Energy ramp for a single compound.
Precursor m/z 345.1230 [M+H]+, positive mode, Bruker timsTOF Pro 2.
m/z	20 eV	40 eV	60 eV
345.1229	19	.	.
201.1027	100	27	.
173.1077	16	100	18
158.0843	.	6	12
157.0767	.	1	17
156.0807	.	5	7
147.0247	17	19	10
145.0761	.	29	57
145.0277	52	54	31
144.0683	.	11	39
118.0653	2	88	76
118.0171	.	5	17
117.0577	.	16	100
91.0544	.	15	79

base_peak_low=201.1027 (C12H13N2O+); base_peak_high=117.0577 (C8H7N+)
{"fragments": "201.1027 C12H13N2O+, 173.1077 C11H13N2+, 158.0843 C10H10N2+, 157.0767 C10H9N2+, 145.0761 C9H9N2+, 145.0277 C4H6ClN4+, 144.0683 C9H8N2+, 118.0653 C8H8N+", "formula": "C16H17ClN6O", "smiles": "Nc1ncnc(NC2CC(=O)N(C3CC3)C2c2cccnc2)c1Cl", "name": "(4R,5S)-4-[(6-amino-5-chloropyrimidin-4-yl)amino]-1-cyclopropyl-5-(pyridin-3-yl)pyrrolidin-2-one"}
